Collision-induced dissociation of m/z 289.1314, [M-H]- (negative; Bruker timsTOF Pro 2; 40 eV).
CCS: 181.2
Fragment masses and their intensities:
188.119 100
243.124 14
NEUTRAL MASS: 290.1379
CANDIDATE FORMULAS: C11H19FN4O4 (-1.2 ppm), C14H18N4O3 (+2.7 ppm), C10H22F3N2O2P (+5.4 ppm), C9H18F4N4O2 (+7.2 ppm); 19 CHNOPSFCl formulas within 10 ppm
FORMULA: C14H18N4O3
SMILES: Cn1nc(C(C)(C)C)c2cc(C(=O)NCC(=O)O)cnc21
